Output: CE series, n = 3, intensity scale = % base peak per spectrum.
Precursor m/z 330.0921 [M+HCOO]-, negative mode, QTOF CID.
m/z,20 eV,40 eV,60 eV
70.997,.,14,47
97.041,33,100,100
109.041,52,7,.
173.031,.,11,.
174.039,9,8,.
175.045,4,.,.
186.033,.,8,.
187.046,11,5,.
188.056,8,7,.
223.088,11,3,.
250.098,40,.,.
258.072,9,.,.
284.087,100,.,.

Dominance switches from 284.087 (C15H14N3OS-) to 97.041 (C4H5N2O-) across the collision energy range.
formula	C15H15N3OS
smiles	C#CCNC(=O)NCc1sc(-c2ccccc2)nc1C
